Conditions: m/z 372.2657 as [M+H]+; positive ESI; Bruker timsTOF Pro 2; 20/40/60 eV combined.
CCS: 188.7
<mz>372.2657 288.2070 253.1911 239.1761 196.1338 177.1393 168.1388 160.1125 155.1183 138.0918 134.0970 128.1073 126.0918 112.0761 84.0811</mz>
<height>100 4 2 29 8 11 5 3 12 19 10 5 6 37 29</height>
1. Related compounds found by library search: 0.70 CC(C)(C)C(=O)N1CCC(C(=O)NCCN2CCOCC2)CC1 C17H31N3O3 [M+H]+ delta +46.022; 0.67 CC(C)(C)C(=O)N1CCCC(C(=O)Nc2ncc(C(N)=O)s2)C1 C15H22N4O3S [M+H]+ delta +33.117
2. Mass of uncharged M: 371.2573
3. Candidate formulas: C22H33N3O2 (+3.1 ppm), C15H30FN9O (+7.2 ppm), C19H34F5N (-7.3 ppm), C14H32F3N7O (-9.8 ppm); 22 CHNOPSFCl formulas within 10 ppm
4. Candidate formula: C22H33N3O2
5. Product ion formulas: 239.1761 C13H23N2O2+; 112.0761 C6H10NO+; 84.0811 C5H10N+
6. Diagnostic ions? 84.0811 = tetrahydropyridinium (piperidine type)
7. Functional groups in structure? amide; tertiary amine; benzene ring; piperidine; piperazine
8. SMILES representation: C1CN(C(=O)C2CCCN(C(=O)C(C)CC)C2)C(c2ccccc2)CN1C
